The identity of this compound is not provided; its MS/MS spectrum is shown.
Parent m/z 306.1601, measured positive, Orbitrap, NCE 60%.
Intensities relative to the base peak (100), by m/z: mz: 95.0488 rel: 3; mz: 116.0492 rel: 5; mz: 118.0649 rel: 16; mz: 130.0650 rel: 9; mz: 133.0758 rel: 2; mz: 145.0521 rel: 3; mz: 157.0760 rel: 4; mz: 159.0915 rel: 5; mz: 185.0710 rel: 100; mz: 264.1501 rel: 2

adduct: [M+H]+
formula: C19H19N3O
smiles: CCc1ccccc1NC(=O)c1cnn(-c2ccccc2)c1C
name: N-(2-ethylphenyl)-5-methyl-1-phenyl-1H-pyrazole-4-carboxamide
